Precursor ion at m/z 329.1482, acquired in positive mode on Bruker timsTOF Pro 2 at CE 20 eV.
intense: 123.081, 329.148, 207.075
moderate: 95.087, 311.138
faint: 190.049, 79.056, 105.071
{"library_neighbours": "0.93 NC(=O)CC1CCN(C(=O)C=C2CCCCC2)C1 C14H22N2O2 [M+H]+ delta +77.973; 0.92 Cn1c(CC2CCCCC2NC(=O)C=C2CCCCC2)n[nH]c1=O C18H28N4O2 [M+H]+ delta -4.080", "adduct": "[M+H]+", "neutral_mass": "328.1399", "candidate_formulas": "C12H29N2O2PS2 (+0.4 ppm), C16H19F3N2O2 (+3.2 ppm), C18H26ClFS (-5.7 ppm); 49 CHNOPSFCl formulas within 10 ppm", "formula": "C16H19F3N2O2", "precursor_ion": "C16H20F3N2O2+", "rdbe": "7", "groups": "amide; pyridine; trifluoromethyl", "name": "N-{[6-(2,2,2-trifluoroethoxy)pyridin-2-yl]methyl}spiro[2.4]heptane-1-carboxamide", "smiles": "N(Cc1cccc(OCC(F)(F)F)n1)C(=O)C1CC12CCCC2"}
